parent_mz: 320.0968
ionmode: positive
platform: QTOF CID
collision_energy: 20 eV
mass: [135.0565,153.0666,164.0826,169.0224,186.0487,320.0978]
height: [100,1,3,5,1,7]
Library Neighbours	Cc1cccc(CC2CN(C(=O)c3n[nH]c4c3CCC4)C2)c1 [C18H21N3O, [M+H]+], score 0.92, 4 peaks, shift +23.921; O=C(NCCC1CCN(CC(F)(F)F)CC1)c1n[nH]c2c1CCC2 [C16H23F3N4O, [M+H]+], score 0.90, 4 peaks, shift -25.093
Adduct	[M+H]+
Formula	C16H15ClFN3O
Fragments	169.0224 C9H7ClF+; 164.0826 C8H10N3O+
Smiles	O=C(NC1CC1c1ccc(Cl)c(F)c1)c1n[nH]c2c1CCC2
